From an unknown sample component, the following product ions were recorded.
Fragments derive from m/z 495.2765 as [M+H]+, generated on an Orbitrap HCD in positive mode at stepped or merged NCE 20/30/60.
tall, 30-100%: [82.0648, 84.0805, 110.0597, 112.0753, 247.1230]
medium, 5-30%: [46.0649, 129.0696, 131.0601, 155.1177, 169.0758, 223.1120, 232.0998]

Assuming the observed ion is [M+H]+, M is 495.2765 - 1.0073 = 494.2692 Da.
The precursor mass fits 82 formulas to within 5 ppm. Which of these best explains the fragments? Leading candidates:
C28H35FN4O3 -0.2 ppm, 100%
C29H39N2O3P -1.2 ppm, 100%
C30H39ClN2O2 -1.6 ppm, 100%
C31H34N4O2 +2.1 ppm, 100%
Parsimony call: C31H34N4O2 (+2.1 ppm, RDBE 17) beats C28H35FN4O3, which covers the fragments equally but needs more heteroatom kinds.
Main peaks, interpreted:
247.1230 C17H15N2+, loss of C14H20N2O2
232.0998 C16H12N2+, loss of C15H23N2O2
169.0758 C11H9N2+, loss of C20H26N2O2
129.0696 C10H9+, loss of C21H26N4O2
112.0753 C6H10NO+, loss of C25H25N3O
110.0597 C6H8NO+, loss of C25H27N3O
84.0805 C5H10N+, loss of C26H25N3O2
82.0648 C5H8N+, loss of C26H27N3O2
46.0649 C2H8N+, loss of C29H27N3O2
Substructure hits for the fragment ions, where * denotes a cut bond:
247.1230 *C(=C(CC)c1ccccc1)c1ccc2[nH]ncc2c1
232.0998 *CC(=C(*)c1ccc2[nH]ncc2c1)c1ccccc1
169.0758 *C(CC)=C(*)c1ccc2[nH]ncc2c1
129.0696 *C(*)=C(CC)c1ccccc1
Hence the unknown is CCC(=C(c1ccc(OCCNCC=CC(=O)N(C)C)cc1)c1ccc2[nH]ncc2c1)c1ccccc1, corresponding to C31H34N4O2.
